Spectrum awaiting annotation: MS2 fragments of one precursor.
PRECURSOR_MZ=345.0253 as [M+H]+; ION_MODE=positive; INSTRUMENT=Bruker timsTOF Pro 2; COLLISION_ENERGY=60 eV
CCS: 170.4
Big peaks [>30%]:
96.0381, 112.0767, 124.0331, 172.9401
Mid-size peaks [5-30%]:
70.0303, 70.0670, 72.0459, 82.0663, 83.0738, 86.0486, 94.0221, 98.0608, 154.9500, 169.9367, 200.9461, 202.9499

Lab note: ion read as [M+H]+, so M = 345.0253 - 1.0073 = 344.0180 Da.
Elemental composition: C13H14BrFN2O3, +2.4 ppm, RDBE 7.
Interpretation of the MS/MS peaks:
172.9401 C6H3BrF+, loss of C7H12N2O3
124.0331 C7H5FO+, loss of C6H10BrN2O2
112.0767 C6H10NO+, loss of C7H5BrFNO2
96.0381 C6H5F+, loss of C7H10BrN2O3
70.0670 C4H8N+, loss of C9H7BrFNO3; pyrrolinium (proline/pyrrolidine immonium)
Answer: C13H14BrFN2O3, c1cc(Br)cc(F)c1OCC(=O)N1CCC(C(N)=O)C1
